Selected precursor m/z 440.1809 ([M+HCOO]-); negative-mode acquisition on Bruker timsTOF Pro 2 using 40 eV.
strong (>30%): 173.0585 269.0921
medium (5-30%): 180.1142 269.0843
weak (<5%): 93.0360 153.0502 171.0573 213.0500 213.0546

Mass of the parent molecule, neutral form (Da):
395.1821
Molecular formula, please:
C20H24F3N3O2
Functional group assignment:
amide, benzene ring, trifluoromethyl
Identify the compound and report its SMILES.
CC(Cc1nc(CC(=O)NC2CCCCC2)no1)c1cccc(C(F)(F)F)c1
Name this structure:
N-cyclohexyl-2-(5-{2-[3-(trifluoromethyl)phenyl]propyl}-1,2,4-oxadiazol-3-yl)acetamide
